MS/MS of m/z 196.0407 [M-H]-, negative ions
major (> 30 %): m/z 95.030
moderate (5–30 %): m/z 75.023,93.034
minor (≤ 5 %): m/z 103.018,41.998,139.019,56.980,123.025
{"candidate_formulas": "C4H9ClFN5O (+0.1 ppm), C12H7NO2 (+1.5 ppm), C9H8FNO3 (-4.3 ppm); 6 CHNOPSFCl formulas within 5 ppm", "formula": "C9H8FNO3", "fragments": "103.018 C7H3O-; 95.030 C6H4F-; 75.023 C6H3-; 41.998 CNO-", "smiles": "O=C(O)CNC(=O)c1ccc(F)cc1", "name": "p-Fluorohippuric acid", "instrument": "Orbitrap ID-X", "collision_energy": "NCE 60%"}
